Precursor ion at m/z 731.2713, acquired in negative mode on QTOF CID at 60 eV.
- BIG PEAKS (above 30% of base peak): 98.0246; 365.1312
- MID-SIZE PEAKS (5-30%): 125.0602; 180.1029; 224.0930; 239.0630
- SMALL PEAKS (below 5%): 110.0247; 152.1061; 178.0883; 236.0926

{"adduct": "[2M-H]-", "neutral_mass": "366.1391", "formula": "C18H20F2N2O4", "rdbe": "9", "groups": "carboxylic acid, amide, lactam, benzene ring, aryl fluoride", "smiles": "O=C(O)C1CCC(NC(=O)C2CC(=O)N(c3ccc(F)cc3F)C2)CC1", "name": "4-[1-(2,4-difluorophenyl)-5-oxopyrrolidine-3-amido]cyclohexane-1-carboxylic acid"}
